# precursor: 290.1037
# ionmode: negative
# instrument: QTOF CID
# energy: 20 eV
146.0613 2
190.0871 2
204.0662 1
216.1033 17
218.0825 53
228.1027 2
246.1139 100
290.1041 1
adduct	[M-H]-
formula	C15H17NO5
precursor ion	C15H16NO5-
fragments	246.1139 C14H16NO3-; 218.0825 C12H12NO3-; 216.1033 C13H14NO2-
neutral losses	CO2 (carbon dioxide) to 246.1139
smiles	O=C(NC(C(=O)O)c1ccc2c(c1)CCO2)C1CCCO1
name	2-(2,3-dihydro-1-benzofuran-5-yl)-2-{[(2S)-oxolan-2-yl]formamido}acetic acid
